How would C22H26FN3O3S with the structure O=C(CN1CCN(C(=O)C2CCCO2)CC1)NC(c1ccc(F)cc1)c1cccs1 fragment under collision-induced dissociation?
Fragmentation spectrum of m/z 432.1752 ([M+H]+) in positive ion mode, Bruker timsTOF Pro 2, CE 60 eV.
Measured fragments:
#1 127.055:26
#2 146.053:32
#3 147.061:234
#4 171.027:84
#5 189.017:29 C11H6FS+
#6 190.025:44
#7 191.033:999 C11H8FS+
CCS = 213.2
